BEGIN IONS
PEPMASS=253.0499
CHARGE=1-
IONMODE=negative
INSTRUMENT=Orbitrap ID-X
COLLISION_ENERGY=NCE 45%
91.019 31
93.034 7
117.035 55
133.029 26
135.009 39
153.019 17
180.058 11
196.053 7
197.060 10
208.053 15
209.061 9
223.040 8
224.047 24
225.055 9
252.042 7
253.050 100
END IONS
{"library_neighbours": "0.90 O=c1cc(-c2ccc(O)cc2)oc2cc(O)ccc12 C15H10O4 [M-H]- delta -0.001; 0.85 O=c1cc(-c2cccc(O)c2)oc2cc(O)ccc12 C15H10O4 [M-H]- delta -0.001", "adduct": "[M-H]-", "formula": "C15H10O4", "fragments": "224.047 C14H8O3-, 135.009 C7H3O3-, 133.029 C8H5O2-, 117.035 C8H5O-, 91.019 C6H3O-", "np_class": "Shikimates and Phenylpropanoids > Flavonoids", "smiles": "c1(C=C2Oc3cc(O)ccc3C2=O)ccc(O)cc1", "name": "Hispidol", "reported_from": "Retama raetam, Glycine max"}
